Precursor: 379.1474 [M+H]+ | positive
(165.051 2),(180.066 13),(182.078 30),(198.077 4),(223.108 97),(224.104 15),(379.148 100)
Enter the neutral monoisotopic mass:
378.1391
What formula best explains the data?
C19H20F2N2O4
What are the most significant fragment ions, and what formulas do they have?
182.078 C10H10F2N+; 180.066 C9H10NO3+
How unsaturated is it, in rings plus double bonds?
10
Structural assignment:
O=C(c1coc(C2CCOCC2)n1)N1CCOC(c2ccc(F)c(F)c2)C1
Which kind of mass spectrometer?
Bruker timsTOF Pro 2
Collision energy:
20 eV
CCS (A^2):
194.4
